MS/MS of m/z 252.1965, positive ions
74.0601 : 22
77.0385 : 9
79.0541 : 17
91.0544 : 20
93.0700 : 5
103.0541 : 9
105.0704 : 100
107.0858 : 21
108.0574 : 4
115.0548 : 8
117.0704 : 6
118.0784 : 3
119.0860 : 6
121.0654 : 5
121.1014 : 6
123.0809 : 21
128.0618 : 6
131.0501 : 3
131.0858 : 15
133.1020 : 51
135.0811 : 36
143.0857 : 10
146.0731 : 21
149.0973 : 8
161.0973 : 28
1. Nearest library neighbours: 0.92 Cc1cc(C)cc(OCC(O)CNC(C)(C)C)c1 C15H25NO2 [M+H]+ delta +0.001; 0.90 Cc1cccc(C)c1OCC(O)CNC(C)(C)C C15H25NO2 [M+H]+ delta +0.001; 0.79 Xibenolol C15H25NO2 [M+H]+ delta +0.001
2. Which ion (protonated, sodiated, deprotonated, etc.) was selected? [M+H]+
3. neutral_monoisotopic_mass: 251.1885
4. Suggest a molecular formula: C15H25NO2
5. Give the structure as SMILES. Cc1ccc(OCC(O)CNC(C)(C)C)cc1C
6. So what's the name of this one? 1-(tert-butylamino)-3-(3,4-dimethylphenoxy)propan-2-ol
7. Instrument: Bruker timsTOF Pro 2
8. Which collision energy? 40 eV
9. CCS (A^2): 165.2
